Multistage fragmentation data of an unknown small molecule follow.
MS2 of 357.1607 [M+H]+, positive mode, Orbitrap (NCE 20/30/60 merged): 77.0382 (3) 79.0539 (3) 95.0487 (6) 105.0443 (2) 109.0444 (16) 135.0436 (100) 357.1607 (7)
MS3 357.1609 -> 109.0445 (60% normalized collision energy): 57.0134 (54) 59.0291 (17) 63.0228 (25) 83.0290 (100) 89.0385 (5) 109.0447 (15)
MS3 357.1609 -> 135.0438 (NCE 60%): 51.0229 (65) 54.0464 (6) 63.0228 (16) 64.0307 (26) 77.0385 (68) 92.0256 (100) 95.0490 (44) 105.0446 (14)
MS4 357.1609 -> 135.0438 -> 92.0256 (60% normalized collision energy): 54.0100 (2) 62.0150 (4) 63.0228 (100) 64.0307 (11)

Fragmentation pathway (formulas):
C20H22FN2O3+ -(C13H16N2O3)-> C7H6F+
C20H22FN2O3+ -(C12H15FN2O)-> C8H7O2+ -(C2H3O)-> C6H4O+
Which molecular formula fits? C20H21FN2O3. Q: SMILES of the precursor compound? COc1ccccc1C(=O)NCC1CC(=O)N(Cc2ccc(F)cc2)C1.
